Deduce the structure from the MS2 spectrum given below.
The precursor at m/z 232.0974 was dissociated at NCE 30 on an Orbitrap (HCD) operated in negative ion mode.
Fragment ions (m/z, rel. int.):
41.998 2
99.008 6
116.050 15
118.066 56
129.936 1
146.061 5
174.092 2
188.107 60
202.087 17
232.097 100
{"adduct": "[M-H]-", "fragments": "202.087 C12H12NO2-; 188.107 C12H14NO-; 146.061 C9H8NO-; 118.066 C8H8N-; 116.050 C8H6N-; 99.008 C4H3O3-", "formula": "C13H15NO3", "groups": "carboxylic acid, lactam, benzene ring", "smiles": "Cc1ccc(CN2CC(C(=O)O)CC2=O)cc1"}
